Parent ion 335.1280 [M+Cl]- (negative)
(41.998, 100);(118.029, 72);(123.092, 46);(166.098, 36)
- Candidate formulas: C16H20N4O2 (-0.1 ppm), C9H20N10S (-2.4 ppm), C10H26Cl2N6 (-3.3 ppm); 13 CHNOPSFCl formulas within 5 ppm
- Identify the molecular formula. C16H20N4O2
- Marker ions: 41.998 = cyanate
- 2D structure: N(=Cc1ccc(OC)cc1)NC(=O)c1cc(C(C)(C)C)[nH]n1
- Instrument: Orbitrap ID-X
- Energy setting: NCE 60%
